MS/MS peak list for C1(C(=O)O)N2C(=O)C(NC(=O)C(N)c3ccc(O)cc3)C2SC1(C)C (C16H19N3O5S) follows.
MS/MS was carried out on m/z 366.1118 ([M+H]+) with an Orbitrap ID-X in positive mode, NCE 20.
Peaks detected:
70.0651 (6.7) 114.0008 (100.0) 160.0427 (36.9) 180.0480 (6.2) 190.0499 (6.1) 208.0429 (52.1) 211.0716 (12.3) 234.0222 (5.9) 321.0904 (3.3) 349.0850 (6.8).
